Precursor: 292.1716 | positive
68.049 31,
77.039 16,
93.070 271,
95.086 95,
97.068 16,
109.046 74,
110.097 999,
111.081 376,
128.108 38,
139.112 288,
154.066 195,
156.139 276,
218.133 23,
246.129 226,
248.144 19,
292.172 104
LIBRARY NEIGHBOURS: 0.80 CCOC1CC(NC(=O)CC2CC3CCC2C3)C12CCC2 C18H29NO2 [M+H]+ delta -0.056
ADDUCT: [M+H-H2O]+
CANDIDATE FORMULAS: C14H25F2NO4 (-0.9 ppm), C17H24FNO3 (+2.8 ppm), C11H25FN5O2P (+6.1 ppm), C15H24ClN5 (+9.3 ppm); 19 CHNOPSFCl formulas within 10 ppm
FORMULA: C17H24FNO3
PRECURSOR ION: C17H23FNO2+
FRAGMENTS: 139.112 C9H15O+, 111.081 C7H11O+, 110.097 C7H12N+
SMILES: CCOC1CC(O)(CNC(=O)Cc2cccc(F)c2)C1(C)C
INSTRUMENT: Bruker timsTOF Pro 2
COLLISION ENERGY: 20 eV
CCS: 167.1
